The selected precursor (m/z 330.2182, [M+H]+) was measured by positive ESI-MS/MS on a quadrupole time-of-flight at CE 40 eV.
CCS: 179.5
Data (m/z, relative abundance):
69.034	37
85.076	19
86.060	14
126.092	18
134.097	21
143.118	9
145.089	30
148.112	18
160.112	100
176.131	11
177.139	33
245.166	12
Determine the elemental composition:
C19H27N3O2
Enter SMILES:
CC1CN(C)c2ccccc2CN1C(=O)CCCNC(=O)C1CC1
